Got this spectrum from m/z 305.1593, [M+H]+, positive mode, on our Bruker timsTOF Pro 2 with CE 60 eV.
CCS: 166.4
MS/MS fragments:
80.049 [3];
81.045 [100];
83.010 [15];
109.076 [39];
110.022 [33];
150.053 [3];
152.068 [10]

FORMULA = C13H19F3N4O
SMILES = CCn1ccc(CNC(=O)C2CCN(CC(F)(F)F)C2)n1
NAME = N-[(1-ethyl-1H-pyrazol-3-yl)methyl]-1-(2,2,2-trifluoroethyl)pyrrolidine-3-carboxamide
